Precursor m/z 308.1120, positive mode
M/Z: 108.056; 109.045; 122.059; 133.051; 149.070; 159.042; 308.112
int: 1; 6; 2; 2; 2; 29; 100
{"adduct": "[M+H]+", "candidate_formulas": "C9H18N5O5P (+0.5 ppm), C14H12F3N5 (+0.8 ppm), C15H17NO6 (-2.8 ppm), C11H19ClFN5S (+4.4 ppm); 15 CHNOPSFCl formulas within 5 ppm", "formula": "C14H12F3N5", "fragments": "159.042 C8H6F3+; 109.045 C7H6F+", "groups": "benzene ring; pyrimidine; trifluoromethyl", "smiles": "Cc1cc(NCc2ccc(C(F)(F)F)cc2)n2ncnc2n1", "instrument": "Orbitrap ID-X", "collision_energy": "NCE 20/45/60 merged"}
